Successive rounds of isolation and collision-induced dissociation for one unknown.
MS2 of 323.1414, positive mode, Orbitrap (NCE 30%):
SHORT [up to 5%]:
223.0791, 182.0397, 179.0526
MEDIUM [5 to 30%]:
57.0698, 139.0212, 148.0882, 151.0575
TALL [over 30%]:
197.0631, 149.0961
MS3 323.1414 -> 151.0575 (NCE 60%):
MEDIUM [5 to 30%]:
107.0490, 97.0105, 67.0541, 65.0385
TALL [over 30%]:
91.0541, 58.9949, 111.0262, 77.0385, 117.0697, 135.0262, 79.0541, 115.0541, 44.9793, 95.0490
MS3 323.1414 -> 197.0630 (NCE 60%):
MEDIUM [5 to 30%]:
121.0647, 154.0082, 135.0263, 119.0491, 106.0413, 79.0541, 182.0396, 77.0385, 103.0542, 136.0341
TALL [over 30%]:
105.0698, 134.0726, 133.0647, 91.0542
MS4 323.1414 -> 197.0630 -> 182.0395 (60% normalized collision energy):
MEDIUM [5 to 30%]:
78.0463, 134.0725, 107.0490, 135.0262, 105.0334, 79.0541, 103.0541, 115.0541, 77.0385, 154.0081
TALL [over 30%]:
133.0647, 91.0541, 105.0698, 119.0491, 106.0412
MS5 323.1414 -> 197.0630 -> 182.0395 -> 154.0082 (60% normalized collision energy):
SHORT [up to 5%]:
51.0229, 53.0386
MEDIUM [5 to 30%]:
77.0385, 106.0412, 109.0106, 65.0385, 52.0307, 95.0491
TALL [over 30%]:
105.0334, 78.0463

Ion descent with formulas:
C16H23N2O3S+ -(C7H12N2O3)-> C9H11S+
C16H23N2O3S+ -(C6H10N2O)-> C10H13O2S+ -(CH3)-> C9H10O2S+ -(C2H4)-> C7H6O2S+
Name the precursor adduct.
[M+H]+
Based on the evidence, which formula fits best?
C16H22N2O3S
Can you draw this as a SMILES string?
CCOc1ccc(C(C)(C)C)cc1S(=O)(=O)n1ccc(C)n1
